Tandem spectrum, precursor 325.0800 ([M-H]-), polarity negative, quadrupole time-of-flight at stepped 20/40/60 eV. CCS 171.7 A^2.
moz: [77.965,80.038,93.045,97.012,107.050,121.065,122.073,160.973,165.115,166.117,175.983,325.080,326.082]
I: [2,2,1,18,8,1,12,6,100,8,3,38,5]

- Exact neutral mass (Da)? 326.0871
- The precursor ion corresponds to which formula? C13H17N4O2S2-
- Assign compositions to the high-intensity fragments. 175.983 C5H6NO2S2-; 165.115 C8H13N4-; 160.973 C5H5O2S2-; 122.073 C6H8N3-; 97.012 C5H5S-
- The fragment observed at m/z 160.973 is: C5H5O2S2-
- Which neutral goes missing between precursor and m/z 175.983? C8H11N3
- What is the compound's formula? C13H18N4O2S2
- Rings/DBs: 7
- Substructures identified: tertiary amine; sulfonamide; piperazine; thiophene; imidazole
- Structural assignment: Cc1ccc(S(=O)(=O)N2CCN(C)C(c3ncc[nH]3)C2)s1
